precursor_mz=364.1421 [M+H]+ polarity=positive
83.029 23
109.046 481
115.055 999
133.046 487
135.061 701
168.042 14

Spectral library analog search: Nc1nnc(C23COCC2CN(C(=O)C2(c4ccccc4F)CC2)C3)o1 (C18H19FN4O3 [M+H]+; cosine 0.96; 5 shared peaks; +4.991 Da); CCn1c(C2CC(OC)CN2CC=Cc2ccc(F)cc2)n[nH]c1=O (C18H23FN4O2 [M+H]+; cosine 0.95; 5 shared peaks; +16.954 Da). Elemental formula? C16H18FN5O4. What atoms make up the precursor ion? C16H19FN5O4+. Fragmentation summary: 135.061 C9H8F+, 133.046 C9H6F+, 109.046 C7H6F+. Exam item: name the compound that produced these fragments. 3-[(5-ethyl-4-nitro-1H-pyrazol-3-yl)formamido]-2-[(4-fluorophenyl)methyl]propanamide. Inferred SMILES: CCc1[nH]nc(C(=O)NCC(Cc2ccc(F)cc2)C(N)=O)c1[N+](=O)[O-]. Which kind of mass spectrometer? Bruker timsTOF Pro 2. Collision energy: 60 eV. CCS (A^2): 175.4.
